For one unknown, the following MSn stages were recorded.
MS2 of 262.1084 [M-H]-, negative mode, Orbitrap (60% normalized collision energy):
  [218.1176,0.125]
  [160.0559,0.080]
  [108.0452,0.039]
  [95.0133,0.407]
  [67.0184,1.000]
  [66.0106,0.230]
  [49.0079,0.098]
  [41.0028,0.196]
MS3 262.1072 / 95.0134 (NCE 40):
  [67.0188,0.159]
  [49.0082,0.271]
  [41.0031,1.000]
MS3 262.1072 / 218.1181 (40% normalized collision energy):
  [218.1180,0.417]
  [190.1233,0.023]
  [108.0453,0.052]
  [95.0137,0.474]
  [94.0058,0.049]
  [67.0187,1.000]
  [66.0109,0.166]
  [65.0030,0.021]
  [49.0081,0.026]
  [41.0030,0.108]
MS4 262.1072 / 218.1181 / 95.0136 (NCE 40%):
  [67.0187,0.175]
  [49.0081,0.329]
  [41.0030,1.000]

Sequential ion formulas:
C14H16NO4-, minus C9H13NO2 gives C5H3O2-
C14H16NO4-, minus CO2 gives C13H16NO2-, minus C8H13N gives C5H3O2-
Formula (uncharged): C14H17NO4. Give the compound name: 1-(furan-2-carbonyl)-octahydro-1H-indole-2-carboxylic acid. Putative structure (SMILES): O=C(O)C1CC2CCCCC2N1C(=O)c1ccco1.
